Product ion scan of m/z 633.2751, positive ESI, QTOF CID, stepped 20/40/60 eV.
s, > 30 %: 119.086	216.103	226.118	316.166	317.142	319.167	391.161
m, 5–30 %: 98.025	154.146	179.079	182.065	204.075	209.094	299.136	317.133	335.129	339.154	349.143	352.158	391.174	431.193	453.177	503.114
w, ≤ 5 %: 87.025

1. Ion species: [2M+H]+
2. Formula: C16H17FN4O2
3. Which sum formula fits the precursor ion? C32H35F2N8O4+
4. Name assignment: 4-[4-(3-fluoropyridin-2-yl)piperazine-1-carbonyl]-6-methylpyridin-2-ol
5. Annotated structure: Cc1cc(C(=O)N2CCN(c3ncccc3F)CC2)cc(O)n1
